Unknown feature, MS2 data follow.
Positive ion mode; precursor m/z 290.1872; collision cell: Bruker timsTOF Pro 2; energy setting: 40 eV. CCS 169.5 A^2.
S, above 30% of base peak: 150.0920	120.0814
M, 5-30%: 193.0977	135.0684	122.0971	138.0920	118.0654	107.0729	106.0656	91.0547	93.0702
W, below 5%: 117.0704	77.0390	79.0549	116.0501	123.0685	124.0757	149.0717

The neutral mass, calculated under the [M+H]+ assumption, is 290.1872 - 1.0073 = 289.1799 Da.
10 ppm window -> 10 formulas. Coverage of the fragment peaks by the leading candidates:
C9H23N9S +0.7 ppm, 38%
C16H23N3O2 +3.1 ppm, 97%
C9H20FN9O +8.4 ppm, 84%
Fragment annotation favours C16H23N3O2, with a +3.1 ppm error and RDBE of 7.
With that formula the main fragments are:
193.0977 C10H13N2O2+, loss of C6H11N
150.0920 C9H12NO+, loss of C7H12N2O
138.0920 C8H12NO+, loss of C8H12N2O
135.0684 C8H9NO+, loss of C8H15N2O
122.0971 C8H12N+, loss of C8H12N2O2
120.0814 C8H10N+, loss of C8H14N2O2
118.0654 C8H8N+, loss of C8H16N2O2
107.0729 C7H9N+, loss of C9H15N2O2
106.0656 C7H8N+, loss of C9H16N2O2
Product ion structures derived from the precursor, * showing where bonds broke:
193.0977 *C(=O)NCc1c(C)cc(C)nc1OC
150.0920 *Cc1c(C)cc(C)nc1OC
138.0920 *c1c(C)cc(C)nc1OC
135.0684 *c1c(C)cc(C)nc1OC
In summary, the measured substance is C(=C)CN(CC=C)C(=O)NCc1c(C)cc(C)nc1OC, of composition C16H23N3O2.
